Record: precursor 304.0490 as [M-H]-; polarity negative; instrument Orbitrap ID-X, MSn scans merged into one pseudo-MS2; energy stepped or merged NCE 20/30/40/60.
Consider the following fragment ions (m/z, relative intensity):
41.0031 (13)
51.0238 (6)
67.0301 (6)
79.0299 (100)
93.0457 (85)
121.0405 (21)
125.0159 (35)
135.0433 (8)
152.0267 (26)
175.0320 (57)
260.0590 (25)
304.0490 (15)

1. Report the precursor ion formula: C14H11ClN3O3-
2. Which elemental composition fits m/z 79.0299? C4H3N2-
3. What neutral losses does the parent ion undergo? CO2 (carbon dioxide) to 260.0590
4. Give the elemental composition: C14H12ClN3O3
5. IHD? 10
6. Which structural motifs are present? carboxylic acid, amide, benzene ring, aryl chloride
7. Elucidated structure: C(=O)(O)CN(Cc1ccc(Cl)cc1)C(=O)c1ccnnc1
